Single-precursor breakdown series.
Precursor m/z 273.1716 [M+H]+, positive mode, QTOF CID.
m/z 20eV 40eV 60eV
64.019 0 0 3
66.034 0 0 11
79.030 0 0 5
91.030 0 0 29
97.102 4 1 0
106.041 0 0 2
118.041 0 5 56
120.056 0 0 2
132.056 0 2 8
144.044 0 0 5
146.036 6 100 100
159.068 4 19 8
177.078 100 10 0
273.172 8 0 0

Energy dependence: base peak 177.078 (C8H9N4O+) at low CE -> 146.036 (C7H4N3O+) at high CE.
1. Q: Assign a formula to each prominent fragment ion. 177.078 C8H9N4O+, 159.068 C8H7N4+, 146.036 C7H4N3O+, 118.041 C6H4N3+, 66.034 C4H4N+
2. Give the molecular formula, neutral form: C15H20N4O
3. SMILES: CC1CCCCC1N(C)C(=O)c1cn2cccnc2n1
